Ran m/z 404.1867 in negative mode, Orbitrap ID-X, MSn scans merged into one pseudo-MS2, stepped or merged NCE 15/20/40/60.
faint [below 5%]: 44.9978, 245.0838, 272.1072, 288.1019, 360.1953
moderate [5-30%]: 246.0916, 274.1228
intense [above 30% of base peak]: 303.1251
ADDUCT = [M-H]-
NEUTRAL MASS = 405.1940
CANDIDATE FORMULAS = C25H27NO4 (-0.1 ppm), C11H30ClFN9O2P (+1.8 ppm), C13H30F2N5O5P (-3.2 ppm), C26H23N5 (-3.4 ppm), C16H26F3N7S (+4.3 ppm); 45 CHNOPSFCl formulas within 5 ppm
FORMULA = C25H27NO4
SMILES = Cc1nc2ccccc2c(-c2ccc3c(c2)CCCO3)c1C(OC(C)(C)C)C(=O)O
